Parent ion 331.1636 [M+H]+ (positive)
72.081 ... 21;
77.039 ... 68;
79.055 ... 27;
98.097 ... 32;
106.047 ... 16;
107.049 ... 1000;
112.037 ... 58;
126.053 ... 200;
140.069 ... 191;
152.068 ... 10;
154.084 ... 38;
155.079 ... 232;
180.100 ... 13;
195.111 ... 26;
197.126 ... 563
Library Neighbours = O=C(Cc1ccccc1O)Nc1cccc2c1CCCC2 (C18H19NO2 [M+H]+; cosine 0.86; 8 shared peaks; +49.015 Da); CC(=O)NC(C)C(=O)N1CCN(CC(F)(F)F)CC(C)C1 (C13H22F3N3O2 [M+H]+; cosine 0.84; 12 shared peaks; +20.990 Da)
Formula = C16H21F3N2O2
Smiles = CC1CN(CC(F)(F)F)CCN(C(=O)Cc2cccc(O)c2)C1
Name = 2-(3-hydroxyphenyl)-1-[6-methyl-4-(2,2,2-trifluoroethyl)-1,4-diazepan-1-yl]ethan-1-one
Instrument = Bruker timsTOF Pro 2
Collision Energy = 40 eV
Ccs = 170.4
